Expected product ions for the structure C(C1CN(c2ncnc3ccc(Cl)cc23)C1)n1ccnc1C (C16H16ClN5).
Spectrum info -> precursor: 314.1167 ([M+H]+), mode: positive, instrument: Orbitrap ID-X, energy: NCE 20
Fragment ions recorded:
{"moz": [123.091, 135.091, 192.032, 232.064, 314.117],
 "h": [0.047, 0.097, 0.023, 0.025, 1.000]}
